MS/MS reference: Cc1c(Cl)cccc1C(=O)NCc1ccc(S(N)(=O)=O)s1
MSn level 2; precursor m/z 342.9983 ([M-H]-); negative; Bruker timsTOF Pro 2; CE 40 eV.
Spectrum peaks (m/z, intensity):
Medium [5-30%]: 79.9799	91.0308	110.0063	161.9712	168.0272	208.9850
Strong [30-100%]: 77.9654
